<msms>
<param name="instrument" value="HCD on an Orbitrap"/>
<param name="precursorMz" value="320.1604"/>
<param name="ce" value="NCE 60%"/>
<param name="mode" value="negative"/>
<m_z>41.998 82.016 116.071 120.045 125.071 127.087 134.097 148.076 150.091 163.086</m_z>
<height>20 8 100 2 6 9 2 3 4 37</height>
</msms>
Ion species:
[M-H]-
Possible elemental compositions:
C16H26ClF2NO (+1.8 ppm), C7H22F3N9S (+1.8 ppm), C16H23N3O4 (-3.7 ppm), C12H19N9O2 (+4.7 ppm); 12 CHNOPSFCl formulas within 5 ppm
Give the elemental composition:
C16H23N3O4
Elemental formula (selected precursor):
C16H22N3O4-
Which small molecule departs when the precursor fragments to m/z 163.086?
C7H11NO3
Any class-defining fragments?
41.998 = cyanate
Proposed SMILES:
CC(C)C(NC(=O)Cn1nc2c(cc1=O)CCCCC2)C(=O)O
